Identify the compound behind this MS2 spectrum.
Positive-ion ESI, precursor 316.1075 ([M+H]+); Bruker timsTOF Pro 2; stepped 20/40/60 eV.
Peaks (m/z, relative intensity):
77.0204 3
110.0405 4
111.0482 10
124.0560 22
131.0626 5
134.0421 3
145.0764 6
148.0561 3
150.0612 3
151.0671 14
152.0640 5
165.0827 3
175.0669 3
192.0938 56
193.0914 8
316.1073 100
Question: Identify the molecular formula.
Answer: C14H13F4N3O
Question: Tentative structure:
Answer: Cc1cc(NC(=O)CCC(F)(F)F)n(-c2ccccc2F)n1
